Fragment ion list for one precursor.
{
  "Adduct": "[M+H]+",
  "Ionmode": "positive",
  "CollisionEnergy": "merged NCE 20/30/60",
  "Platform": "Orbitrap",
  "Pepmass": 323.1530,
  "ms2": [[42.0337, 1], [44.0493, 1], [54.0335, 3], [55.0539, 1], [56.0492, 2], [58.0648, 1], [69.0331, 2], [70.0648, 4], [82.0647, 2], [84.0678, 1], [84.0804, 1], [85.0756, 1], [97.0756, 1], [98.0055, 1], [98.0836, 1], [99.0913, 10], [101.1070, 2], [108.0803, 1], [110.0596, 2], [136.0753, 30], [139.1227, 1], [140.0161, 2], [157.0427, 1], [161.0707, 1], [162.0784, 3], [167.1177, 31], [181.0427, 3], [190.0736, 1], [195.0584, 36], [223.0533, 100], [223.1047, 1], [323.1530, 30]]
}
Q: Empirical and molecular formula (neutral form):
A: C15H22N4O2S
Q: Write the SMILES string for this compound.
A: Cc1nc2n(c(=O)c1C)C(CC(=O)N1CCN(C)CC1)CS2
